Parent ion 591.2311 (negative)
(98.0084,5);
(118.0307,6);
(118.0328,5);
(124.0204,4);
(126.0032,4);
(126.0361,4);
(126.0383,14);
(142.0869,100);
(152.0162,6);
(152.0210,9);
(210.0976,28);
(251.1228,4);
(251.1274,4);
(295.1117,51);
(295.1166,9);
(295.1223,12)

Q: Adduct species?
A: [2M-H]-
Q: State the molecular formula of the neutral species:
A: C14H20N2O3S
Q: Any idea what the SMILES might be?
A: C(Cc1csc(C)n1)C(=O)N1CCC(CC(=O)O)CC1
Q: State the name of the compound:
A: 2-{1-[3-(2-methyl-1,3-thiazol-4-yl)propanoyl]piperidin-4-yl}acetic acid
Q: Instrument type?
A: Bruker timsTOF Pro 2
Q: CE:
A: 60 eV
Q: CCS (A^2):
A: 240.5
